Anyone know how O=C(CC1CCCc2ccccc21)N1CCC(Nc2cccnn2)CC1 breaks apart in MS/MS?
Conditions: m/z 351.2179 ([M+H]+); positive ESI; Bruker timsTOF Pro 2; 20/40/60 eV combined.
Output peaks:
351.219 / 1.00
179.130 / 0.42
162.103 / 0.06
131.086 / 0.65
129.070 / 0.03
96.056 / 0.23
91.055 / 0.14
84.082 / 0.18
82.066 / 0.04
Ion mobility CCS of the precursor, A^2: 179.1
